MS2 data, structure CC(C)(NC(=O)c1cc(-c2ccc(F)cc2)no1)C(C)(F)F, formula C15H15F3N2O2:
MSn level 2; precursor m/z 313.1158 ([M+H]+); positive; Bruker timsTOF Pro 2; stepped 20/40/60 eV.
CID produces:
LARGE, >30%: [134.0406 [C8H5FN+]; 162.0355 [C9H5FNO+]; 293.1102 [C15H15F2N2O2+]]
MEDIUM, 5-30%: [84.0816 [C5H10N+]; 87.0613 [C5H8F+]; 95.0297 [C6H4F+]; 107.0297; 132.0825 [C6H11FNO+]; 207.0570 [C10H8FN2O2+]; 273.1039 [C15H14FN2O2+]; 313.1165 [C15H16F3N2O2+]]
SMALL, <5%: [75.0236; 104.0878 [C5H11FN+]; 108.0284; 112.0762 [C6H10NO+]; 245.1089 [C14H14FN2O+]]
